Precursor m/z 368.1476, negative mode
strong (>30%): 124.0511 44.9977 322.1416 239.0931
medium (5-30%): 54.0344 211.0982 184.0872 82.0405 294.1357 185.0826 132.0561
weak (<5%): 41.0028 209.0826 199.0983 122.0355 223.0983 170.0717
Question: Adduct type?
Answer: [M+HCOO]-
Question: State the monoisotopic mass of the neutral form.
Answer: 323.1495
Question: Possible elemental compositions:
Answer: C16H17N7O (-0.2 ppm), C16H25N3S2 (+1.3 ppm), C15H21F4NO2 (-4.5 ppm); 18 CHNOPSFCl formulas within 5 ppm
Question: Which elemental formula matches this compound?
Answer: C16H17N7O
Question: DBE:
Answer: 12
Question: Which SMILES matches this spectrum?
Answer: Cc1cc(N2CC(O)(c3cnnn3C)C2)nc(-c2ccccn2)n1
Question: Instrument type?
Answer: Orbitrap ID-X
Question: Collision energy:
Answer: stepped or merged NCE 15/20/60
